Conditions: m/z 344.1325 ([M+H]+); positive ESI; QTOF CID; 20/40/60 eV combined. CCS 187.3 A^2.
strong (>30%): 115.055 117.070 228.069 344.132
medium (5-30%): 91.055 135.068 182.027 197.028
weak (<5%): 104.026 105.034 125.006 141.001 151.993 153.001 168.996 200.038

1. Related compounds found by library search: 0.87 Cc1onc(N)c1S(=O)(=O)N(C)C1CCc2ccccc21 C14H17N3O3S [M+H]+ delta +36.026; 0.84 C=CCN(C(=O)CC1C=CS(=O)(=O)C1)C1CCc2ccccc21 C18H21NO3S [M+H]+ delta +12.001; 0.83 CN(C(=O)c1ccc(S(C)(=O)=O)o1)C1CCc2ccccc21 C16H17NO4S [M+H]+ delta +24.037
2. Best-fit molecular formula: C19H21NO3S
3. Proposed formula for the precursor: C19H22NO3S+
4. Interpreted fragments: 228.069 C10H14NO3S+, 200.038 C8H10NO3S+, 197.028 C9H9O3S+, 182.027 C8H8NO2S+, 135.068 C8H9NO+, 117.070 C9H9+, 115.055 C9H7+, 91.055 C7H7+
5. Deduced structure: CCS(=O)(=O)c1cccc(C(=O)N(C)C2Cc3ccccc3C2)c1
